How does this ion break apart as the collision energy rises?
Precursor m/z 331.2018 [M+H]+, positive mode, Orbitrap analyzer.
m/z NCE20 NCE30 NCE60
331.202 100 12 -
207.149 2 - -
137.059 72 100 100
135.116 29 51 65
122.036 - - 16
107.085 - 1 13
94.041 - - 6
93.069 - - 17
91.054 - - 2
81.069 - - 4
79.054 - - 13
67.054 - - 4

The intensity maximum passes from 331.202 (C19H27N2O3+) at low energy to 137.059 (C8H9O2+) at high energy.
1. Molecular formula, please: C19H26N2O3
2. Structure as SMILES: C(NC(=O)NC12CC3CC(CC(C3)C1)C2)c1ccc(OC)c(O)c1
